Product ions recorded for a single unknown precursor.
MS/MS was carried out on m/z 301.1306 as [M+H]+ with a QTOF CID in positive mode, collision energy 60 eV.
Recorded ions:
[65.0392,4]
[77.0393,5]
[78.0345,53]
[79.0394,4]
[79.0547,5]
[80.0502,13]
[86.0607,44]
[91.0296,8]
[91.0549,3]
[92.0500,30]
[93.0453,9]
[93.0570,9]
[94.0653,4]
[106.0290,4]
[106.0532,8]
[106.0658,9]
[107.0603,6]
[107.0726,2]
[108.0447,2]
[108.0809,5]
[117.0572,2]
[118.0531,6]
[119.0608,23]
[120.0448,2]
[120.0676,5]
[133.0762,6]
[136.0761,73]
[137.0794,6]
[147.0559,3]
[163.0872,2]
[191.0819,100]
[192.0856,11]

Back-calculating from [M+H]+, 301.1306 - 1.0073 yields a neutral mass of 300.1233 Da.
37 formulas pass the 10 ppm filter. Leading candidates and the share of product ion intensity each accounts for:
C12H17FN4O4 -0.2 ppm, 94%
C15H16N4O3 +3.6 ppm, 91%
C12H20N4O3S -7.6 ppm, 93%
Tied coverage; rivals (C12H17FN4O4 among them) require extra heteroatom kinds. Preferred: C15H16N4O3, +3.6 ppm, RDBE 10.
Fragment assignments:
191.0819 C10H11N2O2+, loss of C5H6N2O
119.0608 C7H7N2+, loss of C8H10N2O3
106.0532 C6H6N2+, loss of C9H11N2O3
93.0453 C5H5N2+, loss of C10H12N2O3
86.0607 C4H8NO+, loss of C11H9N3O2
80.0502 C5H6N+, loss of C10H11N3O3
78.0345 C5H4N+, loss of C10H13N3O3
Q: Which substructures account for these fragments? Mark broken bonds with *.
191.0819 *C(=O)c1ccc(N2CCOCC2)nc1
93.0453 *Nc1ncccc1*
86.0607 *N1CCOCC1
We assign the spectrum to N-(3-hydroxypyridin-2-yl)-6-(morpholin-4-yl)pyridine-3-carboxamide, formula C15H16N4O3, SMILES O=C(Nc1ncccc1O)c1ccc(N2CCOCC2)nc1.
